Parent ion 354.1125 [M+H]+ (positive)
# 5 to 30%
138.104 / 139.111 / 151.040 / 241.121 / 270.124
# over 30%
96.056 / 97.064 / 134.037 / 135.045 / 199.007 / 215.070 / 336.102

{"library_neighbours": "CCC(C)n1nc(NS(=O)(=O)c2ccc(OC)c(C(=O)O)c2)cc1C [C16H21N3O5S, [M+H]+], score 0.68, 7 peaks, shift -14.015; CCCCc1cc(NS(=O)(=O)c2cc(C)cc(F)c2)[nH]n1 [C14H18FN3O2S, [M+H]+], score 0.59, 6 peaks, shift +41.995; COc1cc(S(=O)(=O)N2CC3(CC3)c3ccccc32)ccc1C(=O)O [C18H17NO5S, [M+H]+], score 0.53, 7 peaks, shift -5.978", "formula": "C15H19N3O5S", "fragments": "336.102 C15H18N3O4S+; 199.007 C8H7O4S+; 135.045 C8H7O2+; 134.037 C3H8N3OS+; 96.056 C4H6N3+", "groups": "carboxylic acid, methoxy, sulfonamide, benzene ring, pyrazole", "name": "5-[(3-butyl-1H-pyrazol-5-yl)sulfamoyl]-2-methoxybenzoic acid", "smiles": "S(=O)(=O)(Nc1cc(CCCC)n[nH]1)c1ccc(OC)c(C(=O)O)c1", "instrument": "Bruker timsTOF Pro 2", "collision_energy": "40 eV", "ccs": "185.5"}
